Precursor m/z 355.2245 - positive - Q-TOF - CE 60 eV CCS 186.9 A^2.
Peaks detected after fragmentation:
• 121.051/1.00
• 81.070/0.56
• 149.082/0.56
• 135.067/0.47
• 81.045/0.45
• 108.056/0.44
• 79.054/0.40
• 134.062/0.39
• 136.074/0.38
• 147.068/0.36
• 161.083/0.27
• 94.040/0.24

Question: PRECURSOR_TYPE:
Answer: [M+H]+
Question: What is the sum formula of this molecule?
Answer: C19H26N6O
Question: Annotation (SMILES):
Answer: CCNc1nccnc1N1CC2CCCC2(c2nc(CC3CC3)no2)C1
